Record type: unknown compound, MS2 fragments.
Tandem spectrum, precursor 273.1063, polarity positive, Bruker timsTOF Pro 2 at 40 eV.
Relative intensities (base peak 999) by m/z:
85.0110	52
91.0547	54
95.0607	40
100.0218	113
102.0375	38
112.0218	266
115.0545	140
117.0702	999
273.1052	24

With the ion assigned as [M+H]+, the free molecule has mass 273.1063 - 1.0073 = 272.0990.
Elemental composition C15H16N2OS (+2.5 ppm, RDBE 9), picked from 30 formulas within 10 ppm.
Identify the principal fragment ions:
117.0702 C9H9+, loss of C6H8N2OS
115.0545 C9H7+, loss of C6H10N2OS
112.0218 C5H6NS+, loss of C10H11NO
100.0218 C4H6NS+, loss of C11H11NO
91.0547 C7H7+, loss of C8H10N2OS; benzyl/tropylium
Compound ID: N-[(4-methyl-1,3-thiazol-5-yl)methyl]-2,3-dihydro-1H-indene-1-carboxamide; molecular formula C15H16N2OS; SMILES Cc1ncsc1CNC(=O)C1CCc2ccccc21
